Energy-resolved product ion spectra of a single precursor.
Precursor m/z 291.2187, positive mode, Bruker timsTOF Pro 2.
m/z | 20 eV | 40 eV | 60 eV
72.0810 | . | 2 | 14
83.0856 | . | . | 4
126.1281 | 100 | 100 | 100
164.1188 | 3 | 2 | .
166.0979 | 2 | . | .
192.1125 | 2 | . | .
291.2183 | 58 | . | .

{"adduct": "[M+H]+", "fragments": "126.1281 C8H16N+, 72.0810 C4H10N+", "formula": "C16H26N4O", "smiles": "C(=O)(Nc1[nH]nc(C2CC2)c1C)C(C)N1CCCCCC1"}
